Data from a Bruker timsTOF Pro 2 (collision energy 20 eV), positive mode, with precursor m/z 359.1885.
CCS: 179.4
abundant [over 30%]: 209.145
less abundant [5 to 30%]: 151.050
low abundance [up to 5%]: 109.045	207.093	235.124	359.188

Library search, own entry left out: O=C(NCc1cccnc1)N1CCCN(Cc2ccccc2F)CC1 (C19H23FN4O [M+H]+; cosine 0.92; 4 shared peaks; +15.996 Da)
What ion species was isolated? [M+H]+
Candidate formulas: C19H23FN4O2 (+2.0 ppm), C14H29F2N2O4P (-5.8 ppm), C14H32ClN2O4P (+6.7 ppm); 61 CHNOPSFCl formulas within 10 ppm
What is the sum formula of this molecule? C19H23FN4O2
Fragment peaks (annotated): 209.145 C12H18FN2+; 151.050 C7H7N2O2+
SMILES: Cn1cccc(NC(=O)N2CCCN(Cc3ccc(F)cc3)CC2)c1=O
